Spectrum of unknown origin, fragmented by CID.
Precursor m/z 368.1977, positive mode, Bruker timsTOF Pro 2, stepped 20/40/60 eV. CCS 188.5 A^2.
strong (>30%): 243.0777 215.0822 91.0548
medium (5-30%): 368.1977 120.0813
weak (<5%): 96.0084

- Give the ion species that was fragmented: [M+H]+
- What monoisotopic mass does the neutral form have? 367.1896
- Give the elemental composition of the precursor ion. C21H26N3O3+
- What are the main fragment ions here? 243.0777 C13H11N2O3+, 215.0822 C12H11N2O2+, 120.0813 C8H10N+, 96.0084 C4H2NO2+, 91.0548 C7H7+
- Assign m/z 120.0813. C8H10N+
- m/z 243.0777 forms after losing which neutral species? C8H15N
- Diagnostic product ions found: 91.0548 = benzyl/tropylium
- Deduce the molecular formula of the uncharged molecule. C21H25N3O3
- DBE: 11
- Which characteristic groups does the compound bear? amide, benzene ring, pyrimidine
- Give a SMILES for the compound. CC1(C)CN(C(=O)Cn2c(=O)ccn(Cc3ccccc3)c2=O)C1C1CC1
